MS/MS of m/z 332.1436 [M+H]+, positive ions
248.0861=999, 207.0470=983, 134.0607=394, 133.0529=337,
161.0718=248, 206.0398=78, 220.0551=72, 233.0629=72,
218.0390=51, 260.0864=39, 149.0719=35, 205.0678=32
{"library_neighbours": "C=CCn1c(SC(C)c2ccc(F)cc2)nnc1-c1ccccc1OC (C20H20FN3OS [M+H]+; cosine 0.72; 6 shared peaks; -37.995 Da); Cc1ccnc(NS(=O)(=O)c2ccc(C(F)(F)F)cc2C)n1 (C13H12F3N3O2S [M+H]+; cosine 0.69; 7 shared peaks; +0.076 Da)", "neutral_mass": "331.1354", "candidate_formulas": "C15H15F2N7 (+1.9 ppm), C17H21N3O2S (+2.6 ppm), C22H21NS (-9.5 ppm); 55 CHNOPSFCl formulas within 10 ppm", "formula": "C17H21N3O2S", "smiles": "C=CCn1c(SC2CCOCC2)nnc1-c1cccc(OC)c1", "instrument": "Bruker timsTOF Pro 2", "collision_energy": "40 eV", "ccs": "181.7"}
